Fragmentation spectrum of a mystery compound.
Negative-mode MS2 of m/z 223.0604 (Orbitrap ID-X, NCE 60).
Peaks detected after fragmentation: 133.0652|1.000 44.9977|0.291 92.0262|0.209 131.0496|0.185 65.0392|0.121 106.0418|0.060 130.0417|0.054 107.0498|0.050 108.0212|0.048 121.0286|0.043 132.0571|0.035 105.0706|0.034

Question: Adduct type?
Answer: [M+HCOO]-
Question: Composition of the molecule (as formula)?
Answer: C10H10O3
Question: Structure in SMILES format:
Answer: O=C(O)C1CC1c1cccc(O)c1
